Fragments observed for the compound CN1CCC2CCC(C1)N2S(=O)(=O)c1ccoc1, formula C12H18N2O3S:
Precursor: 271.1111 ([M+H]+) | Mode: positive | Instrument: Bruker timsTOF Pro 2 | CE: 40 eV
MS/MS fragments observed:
271.112:999 243.080:97 228.070:56 214.055:58 160.007:122 139.124:116 130.981:666 98.097:59 97.089:150 96.082:233 94.067:49 82.066:183 81.071:125 72.082:710 70.066:109 68.050:59
CCS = 154.3
